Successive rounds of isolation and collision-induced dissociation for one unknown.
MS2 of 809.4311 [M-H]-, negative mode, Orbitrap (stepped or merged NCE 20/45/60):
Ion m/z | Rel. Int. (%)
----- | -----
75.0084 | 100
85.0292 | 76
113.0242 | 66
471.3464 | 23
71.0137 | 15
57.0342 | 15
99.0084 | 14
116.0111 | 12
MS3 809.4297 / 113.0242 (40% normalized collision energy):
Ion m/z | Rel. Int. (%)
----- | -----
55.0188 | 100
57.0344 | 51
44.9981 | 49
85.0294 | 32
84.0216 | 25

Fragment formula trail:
C42H65O15-, minus C37H60O12 gives C5H5O3-
Question: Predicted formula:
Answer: C42H66O15
Question: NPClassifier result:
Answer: Terpenoids; Triterpenoids; Oleanane triterpenoids
Question: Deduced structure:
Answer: O=C(O)C1OC(OC2C(O)CC3(C)C(CCC4(C)C3CC=C3C5CC(C)(C)CCC5(C(=O)OC5OC(CO)C(O)C(O)C5O)CCC34C)C2(C)C)C(O)C(O)C1O
